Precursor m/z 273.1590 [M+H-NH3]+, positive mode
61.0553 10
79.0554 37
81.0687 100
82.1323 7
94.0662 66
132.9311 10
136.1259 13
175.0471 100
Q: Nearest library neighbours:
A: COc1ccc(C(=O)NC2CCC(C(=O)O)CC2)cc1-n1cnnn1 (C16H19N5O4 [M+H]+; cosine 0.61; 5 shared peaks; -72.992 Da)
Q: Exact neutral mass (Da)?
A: 289.1790
Q: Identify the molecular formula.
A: C16H23N3O2
Q: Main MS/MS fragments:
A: 94.0662 C6H8N+; 81.0687 C6H9+; 79.0554 C6H7+
Q: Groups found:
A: amide; pyridine
Q: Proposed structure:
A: CC(C)c1ccc(C(=O)NC2CCCCC2C(N)=O)nc1
Q: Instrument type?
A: Bruker timsTOF Pro 2
Q: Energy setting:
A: 60 eV
Q: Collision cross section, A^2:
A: 164.4
